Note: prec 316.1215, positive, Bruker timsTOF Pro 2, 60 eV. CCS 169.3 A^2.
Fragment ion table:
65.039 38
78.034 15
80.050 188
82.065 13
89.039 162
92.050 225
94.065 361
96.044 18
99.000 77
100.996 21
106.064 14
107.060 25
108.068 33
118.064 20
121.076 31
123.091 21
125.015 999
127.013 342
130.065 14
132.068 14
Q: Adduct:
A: [M+H]+
Q: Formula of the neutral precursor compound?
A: C17H18ClN3O
Q: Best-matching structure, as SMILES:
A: CN1C(=O)CC(NCc2cccc(Cl)c2)C1c1cccnc1
